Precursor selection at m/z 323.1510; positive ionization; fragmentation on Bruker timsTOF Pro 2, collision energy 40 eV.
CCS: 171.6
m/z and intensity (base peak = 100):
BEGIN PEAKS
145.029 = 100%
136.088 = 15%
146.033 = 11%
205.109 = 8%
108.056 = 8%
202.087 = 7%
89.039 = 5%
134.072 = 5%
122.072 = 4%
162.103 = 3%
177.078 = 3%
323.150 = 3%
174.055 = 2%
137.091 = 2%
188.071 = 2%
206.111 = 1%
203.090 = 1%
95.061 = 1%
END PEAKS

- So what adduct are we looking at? [M+H]+
- Monoisotopic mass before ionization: 322.1430
- What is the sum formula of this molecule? C18H18N4O2
- What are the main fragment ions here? 205.109 C10H13N4O+; 202.087 C12H12NO2+; 145.029 C9H5O2+; 136.088 C7H10N3+; 134.072 C7H8N3+; 122.072 C6H8N3+; 108.056 C5H6N3+; 89.039 C7H5+
- What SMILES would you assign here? O=C(c1cc2ccccc2o1)N1CCCN(c2cccnn2)CC1
